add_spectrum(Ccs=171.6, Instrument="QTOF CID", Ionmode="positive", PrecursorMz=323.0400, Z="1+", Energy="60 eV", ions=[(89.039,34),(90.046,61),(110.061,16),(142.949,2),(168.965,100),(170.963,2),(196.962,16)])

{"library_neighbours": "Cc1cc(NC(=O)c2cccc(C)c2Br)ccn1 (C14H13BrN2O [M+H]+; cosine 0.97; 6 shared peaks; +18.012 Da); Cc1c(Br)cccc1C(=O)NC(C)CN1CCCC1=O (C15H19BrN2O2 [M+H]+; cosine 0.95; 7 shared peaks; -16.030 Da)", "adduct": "[M+H]+", "formula": "C14H15BrN2O2", "smiles": "c1c(Br)cc(C)cc1C(=O)NCc1nc(C)c(C)o1", "name": "3-bromo-N-[(4,5-dimethyl-1,3-oxazol-2-yl)methyl]-5-methylbenzamide"}
